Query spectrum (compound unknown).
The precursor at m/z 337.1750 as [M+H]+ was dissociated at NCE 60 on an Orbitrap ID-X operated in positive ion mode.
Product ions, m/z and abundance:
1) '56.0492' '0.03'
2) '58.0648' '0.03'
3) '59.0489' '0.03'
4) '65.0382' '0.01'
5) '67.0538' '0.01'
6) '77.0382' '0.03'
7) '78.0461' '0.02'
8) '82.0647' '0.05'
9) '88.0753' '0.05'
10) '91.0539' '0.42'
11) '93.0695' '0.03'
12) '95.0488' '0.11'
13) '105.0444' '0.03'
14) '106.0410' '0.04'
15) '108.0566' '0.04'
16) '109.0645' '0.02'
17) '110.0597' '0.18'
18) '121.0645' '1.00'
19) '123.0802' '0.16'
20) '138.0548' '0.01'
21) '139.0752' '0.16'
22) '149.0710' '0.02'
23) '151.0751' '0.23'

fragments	151.0751 C9H11O2+; 121.0645 C8H9O+; 91.0539 C7H7+
formula	C17H24N2O5
name	N-(2,5-DIMETHOXYBENZYL)-1-(2-METHOXYETHYL)-5-OXO-3-PYRROLIDINECARBOXAMIDE
smiles	COCCN1CC(C(=O)NCc2cc(OC)ccc2OC)CC1=O
